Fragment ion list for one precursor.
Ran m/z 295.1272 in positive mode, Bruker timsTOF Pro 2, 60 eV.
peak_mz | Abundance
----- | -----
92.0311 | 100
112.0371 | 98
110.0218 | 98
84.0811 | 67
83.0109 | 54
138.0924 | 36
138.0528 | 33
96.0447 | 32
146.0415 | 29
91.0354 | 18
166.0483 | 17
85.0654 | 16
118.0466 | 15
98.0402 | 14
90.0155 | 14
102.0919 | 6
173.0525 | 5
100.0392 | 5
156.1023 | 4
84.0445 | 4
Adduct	[M+H]+
Formula	C12H17F3N2O3
Smiles	O=C(NC1CCCOC1)C1CC(=O)N(CC(F)(F)F)C1
